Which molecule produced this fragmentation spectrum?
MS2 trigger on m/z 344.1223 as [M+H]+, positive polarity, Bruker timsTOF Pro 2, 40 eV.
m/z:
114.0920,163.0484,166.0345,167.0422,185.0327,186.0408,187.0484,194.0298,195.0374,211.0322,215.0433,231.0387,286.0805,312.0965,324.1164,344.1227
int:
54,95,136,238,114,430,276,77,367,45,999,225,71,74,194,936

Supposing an [M+H]+ ion, M works out to 344.1223 - 1.0073 = 343.1150 Da.
71 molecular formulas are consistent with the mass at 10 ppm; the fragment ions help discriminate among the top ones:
C10H22FN5O3S2 +0.6 ppm, 66%
C11H22ClN3O7 +1.2 ppm, 69%
C10H22N3O8P +1.7 ppm, 71%
C15H16F3N3O3 +1.9 ppm, 98%
C19H19FNO2P +3.7 ppm, 66%
Peak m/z 324.1164 is consistent with C15H16F2N3O3+, a subformula of C15H16F3N3O3 but not of C10H22N3O8P.
The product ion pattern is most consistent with C15H16F3N3O3 (mass error +1.9 ppm, RDBE 8).
Top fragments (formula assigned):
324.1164 C15H16F2N3O3+, loss of hydrogen fluoride (FH)
215.0433 C9H6F3N2O+, loss of C6H11NO2
187.0484 C8H6F3N2+, loss of C7H11NO3
186.0408 C8H5F3N2+, loss of C7H12NO3
185.0327 C8H4F3N2+, loss of C7H13NO3
Which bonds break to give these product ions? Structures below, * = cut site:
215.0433 *C(=O)c1ccc2nc(C(F)(F)F)cn2c1
187.0484 *c1ccc2nc(C(F)(F)F)cn2c1
186.0408 *c1ccc2nc(C(F)(F)F)cn2c1
185.0327 *c1ccc2nc(C(F)(F)F)cn2c1
It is [(2S,4R)-4-methoxy-1-[2-(trifluoromethyl)imidazo[1,2-a]pyridine-6-carbonyl]pyrrolidin-2-yl]methanol, C15H16F3N3O3; SMILES string COC1CC(CO)N(C(=O)c2ccc3nc(C(F)(F)F)cn3c2)C1.
Stereochemistry: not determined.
